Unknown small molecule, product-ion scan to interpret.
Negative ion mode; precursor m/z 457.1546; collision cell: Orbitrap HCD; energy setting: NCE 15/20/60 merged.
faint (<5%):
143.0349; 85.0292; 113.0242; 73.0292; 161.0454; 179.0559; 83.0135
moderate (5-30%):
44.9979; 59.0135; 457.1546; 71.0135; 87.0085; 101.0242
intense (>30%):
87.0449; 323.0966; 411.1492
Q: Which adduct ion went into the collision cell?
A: [M+HCOO]-
Q: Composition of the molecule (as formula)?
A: C16H28O12
Q: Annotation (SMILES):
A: CC(C)C(=O)OC1C(O)C(CO)OC(OC2OC(CO)C(O)C(O)C2O)C1O
